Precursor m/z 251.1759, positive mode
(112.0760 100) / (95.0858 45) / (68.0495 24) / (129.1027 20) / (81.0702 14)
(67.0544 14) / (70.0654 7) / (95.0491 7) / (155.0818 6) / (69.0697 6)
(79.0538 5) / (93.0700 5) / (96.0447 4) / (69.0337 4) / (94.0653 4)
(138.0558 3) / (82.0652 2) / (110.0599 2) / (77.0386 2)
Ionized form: [M+H-H2O]+. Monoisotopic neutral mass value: 268.1787. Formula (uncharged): C14H24N2O3. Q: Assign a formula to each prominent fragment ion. 112.0760 C6H10NO+, 95.0858 C7H11+, 68.0495 C4H6N+. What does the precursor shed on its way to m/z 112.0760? C8H13NO. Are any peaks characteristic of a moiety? 70.0654 = pyrrolinium (proline/pyrrolidine immonium). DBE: 4. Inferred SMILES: NC(=O)CC1CCN(C(=O)CC2(O)CCCCC2)C1. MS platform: Bruker timsTOF Pro 2. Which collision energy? 40 eV. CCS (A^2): 158.2.
